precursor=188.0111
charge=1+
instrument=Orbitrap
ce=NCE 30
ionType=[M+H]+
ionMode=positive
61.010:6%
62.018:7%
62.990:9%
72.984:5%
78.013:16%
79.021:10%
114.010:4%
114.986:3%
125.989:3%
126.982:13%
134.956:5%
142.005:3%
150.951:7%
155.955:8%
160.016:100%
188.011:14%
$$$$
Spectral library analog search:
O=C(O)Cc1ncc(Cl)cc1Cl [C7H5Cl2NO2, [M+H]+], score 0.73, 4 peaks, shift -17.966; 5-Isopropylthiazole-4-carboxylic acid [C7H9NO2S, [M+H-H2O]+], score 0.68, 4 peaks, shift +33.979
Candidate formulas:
C7H6ClNO3 (+1.1 ppm), C5H8ClF2NS (+2.2 ppm), C8HF4N (-3.7 ppm), C5H2FN3O4 (+4.8 ppm); 5 CHNOPSFCl formulas within 5 ppm
Give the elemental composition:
C7H6ClNO3
Which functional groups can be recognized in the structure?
carboxylic acid, methoxy, pyridine, aryl chloride
Propose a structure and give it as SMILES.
COc1ccc(Cl)c(C(=O)O)n1
